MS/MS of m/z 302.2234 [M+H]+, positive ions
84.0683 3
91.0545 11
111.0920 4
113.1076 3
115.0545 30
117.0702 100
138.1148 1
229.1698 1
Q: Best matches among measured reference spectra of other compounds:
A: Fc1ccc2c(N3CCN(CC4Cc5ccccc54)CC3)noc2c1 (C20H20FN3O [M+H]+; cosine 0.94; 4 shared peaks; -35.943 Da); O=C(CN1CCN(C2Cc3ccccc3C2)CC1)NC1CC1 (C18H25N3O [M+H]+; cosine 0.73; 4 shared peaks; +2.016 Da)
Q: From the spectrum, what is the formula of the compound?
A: C18H27N3O
Q: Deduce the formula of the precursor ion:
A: C18H28N3O+
Q: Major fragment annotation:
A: 117.0702 C9H9+, 115.0545 C9H7+, 111.0920 C6H11N2+, 91.0545 C7H7+
Q: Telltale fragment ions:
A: 91.0545 = benzyl/tropylium
Q: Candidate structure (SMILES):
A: CCNC(=O)C(C)N1CCN(CC=Cc2ccccc2)CC1
Q: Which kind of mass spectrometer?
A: Bruker timsTOF Pro 2
Q: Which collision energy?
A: 40 eV
Q: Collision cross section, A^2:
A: 178.6
